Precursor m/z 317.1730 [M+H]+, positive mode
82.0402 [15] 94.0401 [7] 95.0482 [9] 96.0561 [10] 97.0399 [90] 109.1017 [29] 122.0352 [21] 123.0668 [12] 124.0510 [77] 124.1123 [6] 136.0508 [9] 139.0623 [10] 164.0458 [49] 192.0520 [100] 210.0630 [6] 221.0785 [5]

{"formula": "C15H20N6O2", "fragments": "192.0520 C7H6N5O2+; 124.0510 C5H6N3O+; 97.0399 C4H5N2O+", "smiles": "c1c(C(=O)NCCC2=CCCCC2)nnn1Cc1noc(C)n1", "name": "N-[2-(cyclohex-1-en-1-yl)ethyl]-1-[(5-methyl-1,2,4-oxadiazol-3-yl)methyl]-1H-1,2,3-triazole-4-carboxamide", "instrument": "Bruker timsTOF Pro 2", "collision_energy": "40 eV", "ccs": "178.6"}
